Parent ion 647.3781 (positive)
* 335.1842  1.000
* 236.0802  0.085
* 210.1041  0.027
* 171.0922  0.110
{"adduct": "[2M+Na]+", "formula": "C18H24N4O", "smiles": "Cn1ccnc1C(NC(=O)NC1CCCCC1)c1ccccc1", "instrument": "Bruker timsTOF Pro 2", "collision_energy": "stepped 20/40/60 eV", "ccs": "261.3"}
